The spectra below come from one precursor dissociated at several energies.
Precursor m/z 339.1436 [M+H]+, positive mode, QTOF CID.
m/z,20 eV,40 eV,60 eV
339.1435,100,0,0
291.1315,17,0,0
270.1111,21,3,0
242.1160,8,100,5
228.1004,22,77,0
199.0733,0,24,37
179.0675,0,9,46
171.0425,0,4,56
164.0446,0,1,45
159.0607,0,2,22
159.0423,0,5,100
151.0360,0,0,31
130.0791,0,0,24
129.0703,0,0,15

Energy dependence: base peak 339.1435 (C16H18F3N4O+) at low CE -> 159.0423 (C8H6F3+) at high CE.
Annotate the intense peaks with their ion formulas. 270.1111 C14H15F3NO+, 242.1160 C13H15F3N+, 228.1004 C12H13F3N+, 199.0733 C11H10F3+, 171.0425 C9H6F3+, 159.0607 C11H8F+, 159.0423 C8H6F3+, 129.0703 C10H9+
Write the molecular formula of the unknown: C16H17F3N4O
Structure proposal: O=C(Cn1ccnn1)N1CCC(c2ccc(C(F)(F)F)cc2)CC1
